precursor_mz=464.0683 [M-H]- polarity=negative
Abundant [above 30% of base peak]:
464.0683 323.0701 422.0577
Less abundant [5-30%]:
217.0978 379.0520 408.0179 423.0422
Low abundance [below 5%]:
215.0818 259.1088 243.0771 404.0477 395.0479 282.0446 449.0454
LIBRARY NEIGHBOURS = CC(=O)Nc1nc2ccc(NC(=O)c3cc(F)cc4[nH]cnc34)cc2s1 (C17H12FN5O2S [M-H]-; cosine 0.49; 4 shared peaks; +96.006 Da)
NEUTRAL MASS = 465.0761
CANDIDATE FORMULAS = C22H17ClN5O3P (-0.4 ppm), C20H20ClN3O6S (-1.2 ppm), C27H16FN3S2 (-3.0 ppm); 192 CHNOPSFCl formulas within 5 ppm
FORMULA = C20H20ClN3O6S
FRAGMENTS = 422.0577 C18H17ClN3O5S-; 379.0520 C17H16ClN2O4S-; 243.0771 C13H11N2O3-; 217.0978 C12H13N2O2-; 215.0818 C12H11N2O2-
NEUTRAL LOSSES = C2H2O (ketene) to 422.0577
SMILES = COc1ccc(Cl)cc1NS(=O)(=O)c1cc(-c2c(C)noc2NC(C)=O)ccc1OC
NAME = N-(4-{3-[(5-CHLORO-2-METHOXYPHENYL)SULFAMOYL]-4-METHOXYPHENYL}-3-METHYL-1,2-OXAZOL-5-YL)ACETAMIDE
INSTRUMENT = Orbitrap ID-X
COLLISION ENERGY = NCE 20%
